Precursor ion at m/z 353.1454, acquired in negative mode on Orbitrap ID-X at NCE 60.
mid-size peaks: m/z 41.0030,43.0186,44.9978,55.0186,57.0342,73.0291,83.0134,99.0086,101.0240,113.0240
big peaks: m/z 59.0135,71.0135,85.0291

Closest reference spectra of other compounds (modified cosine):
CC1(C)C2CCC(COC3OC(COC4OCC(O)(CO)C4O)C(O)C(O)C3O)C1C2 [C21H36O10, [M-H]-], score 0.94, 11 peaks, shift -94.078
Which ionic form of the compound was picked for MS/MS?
[M-H]-
Which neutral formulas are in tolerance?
C14H26O10 (+0.2 ppm), C11H24ClFN8S (+2.7 ppm), C21H20F2N2O (-4.8 ppm); 31 CHNOPSFCl formulas within 5 ppm
Candidate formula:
C14H26O10
Formula, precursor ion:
C14H25O10-
Compound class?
Organooxygen compounds / Carbohydrates and carbohydrate conjugates
Which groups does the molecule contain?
alcohol; glycoside
Structure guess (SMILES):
CCCOC1OC(CO)C(O)C(O)C1OC1OCC(O)C(O)C1O
